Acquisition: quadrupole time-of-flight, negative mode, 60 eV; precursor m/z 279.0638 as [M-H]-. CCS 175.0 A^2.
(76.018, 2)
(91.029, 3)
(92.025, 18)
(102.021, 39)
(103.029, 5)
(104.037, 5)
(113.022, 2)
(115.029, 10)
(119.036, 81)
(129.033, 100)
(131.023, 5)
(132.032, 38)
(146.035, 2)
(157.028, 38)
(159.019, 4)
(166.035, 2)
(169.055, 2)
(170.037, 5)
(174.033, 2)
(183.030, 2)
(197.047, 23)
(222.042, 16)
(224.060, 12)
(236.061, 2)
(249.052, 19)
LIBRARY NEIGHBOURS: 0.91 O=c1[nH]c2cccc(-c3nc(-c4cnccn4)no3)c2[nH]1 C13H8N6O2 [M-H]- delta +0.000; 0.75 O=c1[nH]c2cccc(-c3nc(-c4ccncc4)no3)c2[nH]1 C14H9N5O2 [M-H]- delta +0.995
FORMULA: C13H8N6O2
SMILES: O=c1[nH]c2cccc(-c3nc(-c4ccncn4)no3)c2[nH]1
